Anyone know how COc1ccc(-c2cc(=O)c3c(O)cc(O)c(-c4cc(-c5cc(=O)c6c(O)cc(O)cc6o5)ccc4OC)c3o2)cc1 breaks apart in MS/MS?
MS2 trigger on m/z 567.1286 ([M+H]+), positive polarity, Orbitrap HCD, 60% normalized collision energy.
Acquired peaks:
# W (below 5%)
95.049, 125.060, 133.065, 297.077
# M (5-30%)
121.028, 153.018, 283.061
# S (above 30% of base peak)
135.044
